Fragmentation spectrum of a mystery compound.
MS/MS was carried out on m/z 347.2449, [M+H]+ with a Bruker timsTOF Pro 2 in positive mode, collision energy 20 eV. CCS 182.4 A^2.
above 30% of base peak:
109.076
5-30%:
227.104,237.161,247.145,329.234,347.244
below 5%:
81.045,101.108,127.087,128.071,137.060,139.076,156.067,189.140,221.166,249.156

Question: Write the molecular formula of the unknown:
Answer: C19H30N4O2
Question: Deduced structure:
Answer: C=C(C)C1OCCC1C(=O)N1CCCN(Cc2cnn(CC)c2)CC1
